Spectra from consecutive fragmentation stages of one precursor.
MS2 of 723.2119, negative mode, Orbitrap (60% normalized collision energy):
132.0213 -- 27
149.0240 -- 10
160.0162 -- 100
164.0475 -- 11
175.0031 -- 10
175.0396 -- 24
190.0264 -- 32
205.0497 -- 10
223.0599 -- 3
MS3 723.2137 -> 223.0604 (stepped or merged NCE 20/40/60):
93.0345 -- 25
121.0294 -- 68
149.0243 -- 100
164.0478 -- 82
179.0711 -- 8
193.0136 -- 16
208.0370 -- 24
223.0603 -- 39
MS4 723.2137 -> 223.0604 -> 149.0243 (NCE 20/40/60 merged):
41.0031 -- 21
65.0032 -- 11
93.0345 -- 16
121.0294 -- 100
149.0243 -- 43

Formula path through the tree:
C33H39O18- -(C22H28O13)-> C11H11O5- -(C3H6O2)-> C8H5O3-
Q: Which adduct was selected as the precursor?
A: [M-H]-
Q: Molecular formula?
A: C33H40O18
Q: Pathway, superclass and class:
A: Shikimates and Phenylpropanoids > Phenylpropanoids (C6-C3) > Cinnamic acids and derivatives
Q: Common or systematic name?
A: 1-Sinapoyl-2-feruloylgentiobiose
Q: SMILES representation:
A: COc1cc(C=CC(=O)OC2C(OC(=O)C=Cc3cc(OC)c(O)c(OC)c3)OC(COC3OC(CO)C(O)C(O)C3O)C(O)C2O)ccc1O
